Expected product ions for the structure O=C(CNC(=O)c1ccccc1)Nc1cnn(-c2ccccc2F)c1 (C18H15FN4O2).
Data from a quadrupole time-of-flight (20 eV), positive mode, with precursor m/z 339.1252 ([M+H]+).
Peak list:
BIG PEAKS [>30%]: [105.034 [C7H5O+] / 178.078 [C9H9FN3+]]
MID-SIZE PEAKS [5-30%]: [134.060 [C8H8NO+] / 161.072 / 162.056 [C9H8NO2+] / 296.083]
SMALL PEAKS [<5%]: [149.051 / 151.067 / 268.087 / 313.109]
CCS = 185.4
